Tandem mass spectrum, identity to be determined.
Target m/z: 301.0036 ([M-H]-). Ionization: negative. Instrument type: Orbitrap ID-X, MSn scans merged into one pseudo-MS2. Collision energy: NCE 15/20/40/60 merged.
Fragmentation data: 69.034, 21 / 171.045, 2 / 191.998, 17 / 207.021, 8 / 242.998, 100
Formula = C13H12Cl2O4
Name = Ethacrynic acid
Smiles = C=C(CC)C(=O)c1ccc(OCC(=O)O)c(Cl)c1Cl
